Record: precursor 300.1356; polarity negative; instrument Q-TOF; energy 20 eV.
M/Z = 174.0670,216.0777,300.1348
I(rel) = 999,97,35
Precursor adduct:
[M-H]-
So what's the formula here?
C16H19N3O3
MS2 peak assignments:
216.0777 C11H10N3O2-; 174.0670 C9H8N3O-
2D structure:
OC1(CC(=O)Nc2cccc(-n3cc[nH]c3=O)c2)CCCC1
Molecule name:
2-(1-hydroxycyclopentyl)-N-[3-(2-oxo-2,3-dihydro-1H-imidazol-1-yl)phenyl]acetamide
